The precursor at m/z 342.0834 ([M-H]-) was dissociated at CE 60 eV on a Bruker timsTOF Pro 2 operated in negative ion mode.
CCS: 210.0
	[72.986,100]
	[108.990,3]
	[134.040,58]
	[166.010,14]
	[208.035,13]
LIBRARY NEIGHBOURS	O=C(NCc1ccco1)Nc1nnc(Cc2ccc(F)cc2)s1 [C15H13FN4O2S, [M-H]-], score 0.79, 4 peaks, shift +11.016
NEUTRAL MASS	343.0903
CANDIDATE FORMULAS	C16H14FN5OS (+1.1 ppm), C9H22N5O3PS2 (+1.5 ppm), C8H18F5N5S2 (-5.0 ppm), C15H18FNO5S (+5.0 ppm), C7H17F4N5O4S (-8.9 ppm); 80 CHNOPSFCl formulas within 10 ppm
FORMULA	C16H14FN5OS
PRECURSOR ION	C16H13FN5OS-
SMILES	O=C(NCc1ccccn1)Nc1nnc(Cc2cccc(F)c2)s1
